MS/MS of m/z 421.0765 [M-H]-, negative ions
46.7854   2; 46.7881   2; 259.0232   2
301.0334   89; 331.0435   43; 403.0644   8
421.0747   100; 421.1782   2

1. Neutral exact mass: 422.0849
2. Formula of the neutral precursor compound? C19H18O11
3. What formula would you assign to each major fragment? 403.0644 C19H15O10-, 331.0435 C16H11O8-, 301.0334 C15H9O7-
4. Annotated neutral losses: H2O (water) to 403.0644
5. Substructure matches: phenol, alcohol, benzene ring
6. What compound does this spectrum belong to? Mangiferin
7. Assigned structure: O=c1c2cc(O)c(O)cc2oc2cc(O)c(C3OC(CO)C(O)C(O)C3O)c(O)c12
8. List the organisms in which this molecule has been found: Mangifera indica, Salacia reticulata and 96 more
9. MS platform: Orbitrap ID-X
10. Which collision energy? NCE 20
